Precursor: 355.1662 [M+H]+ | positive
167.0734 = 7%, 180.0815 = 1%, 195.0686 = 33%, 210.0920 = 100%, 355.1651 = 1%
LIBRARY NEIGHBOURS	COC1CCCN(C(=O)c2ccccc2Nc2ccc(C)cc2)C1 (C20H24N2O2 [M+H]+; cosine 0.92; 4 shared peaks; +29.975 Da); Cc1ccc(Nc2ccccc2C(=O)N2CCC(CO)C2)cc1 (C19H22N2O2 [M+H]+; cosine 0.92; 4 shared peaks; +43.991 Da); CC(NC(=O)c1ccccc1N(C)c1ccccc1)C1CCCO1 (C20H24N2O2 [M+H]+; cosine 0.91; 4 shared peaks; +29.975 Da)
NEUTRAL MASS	354.1580
FORMULA	C20H22N2O4
SMILES	CN(c1ccccc1)c1ccccc1C(=O)N1CCOC(CC(=O)O)C1
NAME	2-(4-{2-[methyl(phenyl)amino]benzoyl}morpholin-2-yl)acetic acid
INSTRUMENT	Bruker timsTOF Pro 2
COLLISION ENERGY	stepped 20/40/60 eV
CCS	178.3
